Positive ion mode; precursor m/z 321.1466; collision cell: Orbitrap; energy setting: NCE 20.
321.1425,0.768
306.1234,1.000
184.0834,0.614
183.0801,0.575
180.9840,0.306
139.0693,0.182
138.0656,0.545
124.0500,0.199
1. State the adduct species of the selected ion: [M]+
2. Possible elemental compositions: C19H19N3O2 (-1.8 ppm), C12H24F4NO2P (-2.9 ppm), C14H22F3N3S (-4.7 ppm); 17 CHNOPSFCl formulas within 5 ppm
3. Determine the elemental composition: C19H19N3O2
4. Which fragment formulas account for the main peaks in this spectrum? 306.1234 C18H16N3O2+, 183.0801 C13H11O+, 138.0656 C6H8N3O+, 124.0500 C5H6N3O+
5. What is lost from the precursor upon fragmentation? CH3 (a methyl radical) to 306.1234
6. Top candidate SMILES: c1cc2ccccc2c2oc(-c3nc(CC(C)NC)no3)c(C)c12
